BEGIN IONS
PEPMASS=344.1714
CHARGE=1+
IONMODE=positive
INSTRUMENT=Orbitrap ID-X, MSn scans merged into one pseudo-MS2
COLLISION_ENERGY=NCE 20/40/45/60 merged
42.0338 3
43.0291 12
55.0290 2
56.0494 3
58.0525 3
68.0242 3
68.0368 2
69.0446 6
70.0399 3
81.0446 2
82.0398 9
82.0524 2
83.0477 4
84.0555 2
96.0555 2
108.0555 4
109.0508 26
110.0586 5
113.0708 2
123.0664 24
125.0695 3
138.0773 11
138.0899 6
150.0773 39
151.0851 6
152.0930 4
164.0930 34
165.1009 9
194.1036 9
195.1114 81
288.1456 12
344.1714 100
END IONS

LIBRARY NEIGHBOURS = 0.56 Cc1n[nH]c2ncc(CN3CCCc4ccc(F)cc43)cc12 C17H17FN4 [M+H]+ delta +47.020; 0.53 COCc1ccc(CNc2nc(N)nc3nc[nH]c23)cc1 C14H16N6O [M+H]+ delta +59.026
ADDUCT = [M+H]+
NEUTRAL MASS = 343.1644
CANDIDATE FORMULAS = C13H26FNO8 (-0.4 ppm), C17H21N5O3 (-0.9 ppm), C9H23ClFN9O2 (-1.8 ppm), C14H22FN5O4 (-4.3 ppm); 21 CHNOPSFCl formulas within 5 ppm
FORMULA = C17H21N5O3
FRAGMENTS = 288.1456 C14H18N5O2+, 195.1114 C8H13N5O+, 164.0930 C7H10N5+, 150.0773 C6H8N5+, 109.0508 C4H5N4+
SMILES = CCC(=O)c1ccc(OCc2nc(N)nc(N3CCOCC3)n2)cc1
